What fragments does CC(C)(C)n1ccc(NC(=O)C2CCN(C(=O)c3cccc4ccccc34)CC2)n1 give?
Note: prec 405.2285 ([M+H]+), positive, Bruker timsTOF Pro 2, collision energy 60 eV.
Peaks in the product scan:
abundant (30-100%): [127.055 [C10H7+]	155.051 [C11H7O+]]
low abundance (0-5%): [145.066]
Collision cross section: 198.3
